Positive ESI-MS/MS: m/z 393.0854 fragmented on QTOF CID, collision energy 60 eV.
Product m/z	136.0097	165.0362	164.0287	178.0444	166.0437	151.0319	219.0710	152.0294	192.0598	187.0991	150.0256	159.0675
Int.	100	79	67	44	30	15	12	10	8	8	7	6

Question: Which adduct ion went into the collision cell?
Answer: [M+H]+
Question: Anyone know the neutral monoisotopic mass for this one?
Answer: 392.0777
Question: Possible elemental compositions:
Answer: C15H20O10S (+1.0 ppm), C17H17FN4O2S2 (+1.1 ppm), C15H21Cl2F3O4 (+3.1 ppm), C10H14F2N10OS2 (+5.0 ppm); 205 CHNOPSFCl formulas within 10 ppm
Question: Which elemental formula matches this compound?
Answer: C17H17FN4O2S2
Question: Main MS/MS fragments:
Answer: 166.0437 C7H8N3S+
Question: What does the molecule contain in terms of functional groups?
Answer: sulfonamide; benzene ring; piperazine; thiophene; pyrimidine; aryl fluoride
Question: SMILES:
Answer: Cc1cccc(S(=O)(=O)N2CCN(c3ncnc4ccsc34)CC2)c1F
